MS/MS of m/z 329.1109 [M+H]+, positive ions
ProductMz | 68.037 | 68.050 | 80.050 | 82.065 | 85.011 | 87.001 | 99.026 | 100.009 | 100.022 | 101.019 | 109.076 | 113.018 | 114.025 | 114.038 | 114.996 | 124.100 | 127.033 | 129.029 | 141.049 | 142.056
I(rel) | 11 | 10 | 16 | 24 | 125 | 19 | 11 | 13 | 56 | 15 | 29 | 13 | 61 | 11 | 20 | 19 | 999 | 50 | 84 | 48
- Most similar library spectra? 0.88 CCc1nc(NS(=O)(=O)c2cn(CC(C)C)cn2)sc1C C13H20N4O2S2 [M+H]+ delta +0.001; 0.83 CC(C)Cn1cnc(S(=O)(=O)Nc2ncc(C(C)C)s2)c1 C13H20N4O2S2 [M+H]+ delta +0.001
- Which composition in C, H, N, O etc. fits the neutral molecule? C13H20N4O2S2
- Annotate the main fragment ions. 142.056 C6H10N2S+, 141.049 C6H9N2S+, 127.033 C5H7N2S+
- Which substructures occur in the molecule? sulfonamide, imidazole, thiazole
- Which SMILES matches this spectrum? CC(C)Cn1cnc(S(=O)(=O)Nc2nc(C(C)C)cs2)c1
- Instrument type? Bruker timsTOF Pro 2
- Which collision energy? 60 eV
- CCS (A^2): 176.8
